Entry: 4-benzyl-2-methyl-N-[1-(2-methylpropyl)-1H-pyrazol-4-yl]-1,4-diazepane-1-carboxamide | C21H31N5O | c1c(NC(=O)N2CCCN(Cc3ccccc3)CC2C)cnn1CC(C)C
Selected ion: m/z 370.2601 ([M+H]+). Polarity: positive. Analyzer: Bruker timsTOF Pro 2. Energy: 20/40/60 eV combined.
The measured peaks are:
HIGH, >30% | 91.0549 [C7H7+],205.1709 [C13H21N2+]
MID, 5-30% | 162.1284 [C11H16N+]
LOW, <5% | 113.1082 [C6H13N2+],370.2604 [C21H32N5O+]
